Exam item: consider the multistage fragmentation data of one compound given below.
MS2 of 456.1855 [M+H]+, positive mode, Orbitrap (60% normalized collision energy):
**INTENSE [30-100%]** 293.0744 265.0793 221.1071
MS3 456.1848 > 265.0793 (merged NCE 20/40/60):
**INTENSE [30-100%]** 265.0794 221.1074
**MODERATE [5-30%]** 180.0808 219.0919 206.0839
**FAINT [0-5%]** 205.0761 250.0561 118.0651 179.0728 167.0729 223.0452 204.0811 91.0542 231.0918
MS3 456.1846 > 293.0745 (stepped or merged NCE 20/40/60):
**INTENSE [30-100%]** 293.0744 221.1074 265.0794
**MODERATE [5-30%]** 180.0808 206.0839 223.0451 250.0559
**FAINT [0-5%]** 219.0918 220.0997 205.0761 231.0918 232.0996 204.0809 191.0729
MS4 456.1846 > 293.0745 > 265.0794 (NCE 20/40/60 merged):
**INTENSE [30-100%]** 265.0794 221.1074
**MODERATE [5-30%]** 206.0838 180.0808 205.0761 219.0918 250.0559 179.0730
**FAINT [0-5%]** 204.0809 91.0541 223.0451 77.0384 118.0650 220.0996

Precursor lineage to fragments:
C26H26N5OS+ -(C10H13N3O)-> C16H13N2S+
C26H26N5OS+ -(C9H13N3)-> C17H13N2OS+ -(CO)-> C16H13N2S+
{"formula": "C26H25N5OS", "name": "1-{8-METHYL-6-PHENYL-4H,5H,6H-THIENO[2,3-E]INDAZOLE-2-CARBONYL}-4-(PYRIDIN-2-YL)PIPERAZINE", "smiles": "Cc1nn(-c2ccccc2)c2c1-c1sc(C(=O)N3CCN(c4ccccn4)CC3)cc1CC2"}
